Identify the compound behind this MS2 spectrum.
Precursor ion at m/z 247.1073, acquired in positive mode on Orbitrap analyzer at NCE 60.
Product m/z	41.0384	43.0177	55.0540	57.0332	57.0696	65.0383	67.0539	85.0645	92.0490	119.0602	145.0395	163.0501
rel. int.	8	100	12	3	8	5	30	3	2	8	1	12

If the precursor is [M+H]+, then M = 247.1073 - 1.0073 = 246.1000 Da.
Mass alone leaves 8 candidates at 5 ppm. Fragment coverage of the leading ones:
C9H18F3O2P +1.5 ppm, 77%
C13H14N2O3 -1.7 ppm, 100%
C8H15ClN6O +1.8 ppm, 95%
C7H15N6O2P +2.5 ppm, 100%
Result: C13H14N2O3 (-1.7 ppm, RDBE 8). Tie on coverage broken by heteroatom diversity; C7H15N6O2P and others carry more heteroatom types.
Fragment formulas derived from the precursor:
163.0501 C8H7N2O2+, loss of C5H8O
119.0602 C7H7N2+, loss of C6H8O3
85.0645 C5H9O+, loss of C8H6N2O2
67.0539 C5H7+, loss of C8H8N2O3
65.0383 C5H5+, loss of C8H10N2O3
57.0696 C4H9+, loss of C9H6N2O3; butyl cation
55.0540 C4H7+, loss of C9H8N2O3
43.0177 C2H3O+, loss of C11H12N2O2
41.0384 C3H5+, loss of C10H10N2O3
Answer: 1-(Oxolan-2-ylmethyl)-1H-1,3-benzodiazole-5-carboxylic acid; C13H14N2O3; O=C(O)c1ccc2c(c1)ncn2CC1CCCO1
Mirror-image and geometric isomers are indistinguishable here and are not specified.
